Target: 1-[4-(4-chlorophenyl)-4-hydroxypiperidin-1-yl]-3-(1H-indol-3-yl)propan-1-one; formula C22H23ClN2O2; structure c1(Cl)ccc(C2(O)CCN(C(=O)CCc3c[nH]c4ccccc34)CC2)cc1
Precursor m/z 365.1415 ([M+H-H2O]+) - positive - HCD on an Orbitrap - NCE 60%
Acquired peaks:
Tall, above 30% of base peak | 130.0647
Medium, 5-30% | 55.0176; 141.0694; 142.0774; 156.0804; 172.0755
